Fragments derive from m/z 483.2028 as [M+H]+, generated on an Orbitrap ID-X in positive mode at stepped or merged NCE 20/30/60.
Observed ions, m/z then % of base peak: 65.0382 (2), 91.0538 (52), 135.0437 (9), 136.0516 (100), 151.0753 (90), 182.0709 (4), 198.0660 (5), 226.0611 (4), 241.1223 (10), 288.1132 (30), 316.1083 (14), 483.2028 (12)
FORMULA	C28H26N4O4
SMILES	O(C)c1cccc(CNC(=O)Cn2c3ccccc3c3ncn(Cc4ccccc4)c(=O)c32)c1OC
